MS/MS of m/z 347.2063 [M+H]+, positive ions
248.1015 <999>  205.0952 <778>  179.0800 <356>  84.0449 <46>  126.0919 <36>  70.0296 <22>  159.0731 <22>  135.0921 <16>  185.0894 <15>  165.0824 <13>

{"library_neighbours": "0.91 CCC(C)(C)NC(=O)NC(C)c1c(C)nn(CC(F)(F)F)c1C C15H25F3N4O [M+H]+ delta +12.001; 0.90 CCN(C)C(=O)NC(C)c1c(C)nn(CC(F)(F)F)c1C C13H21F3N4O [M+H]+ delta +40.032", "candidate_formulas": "C16H25F3N4O (+2.8 ppm), C14H22N10O (+3.5 ppm), C14H30N6S2 (+4.9 ppm); 31 CHNOPSFCl formulas within 10 ppm", "formula": "C16H25F3N4O", "fragments": "248.1015 C10H13F3N3O+; 205.0952 C9H12F3N2+; 179.0800 C7H10F3N2+; 126.0919 C7H12NO+; 84.0449 C4H6NO+", "smiles": "Cc1nn(CC(F)(F)F)c(C)c1C(C)NC(=O)N(C(C)C)C1CC1", "instrument": "Bruker timsTOF Pro 2", "collision_energy": "40 eV", "ccs": "179.4"}
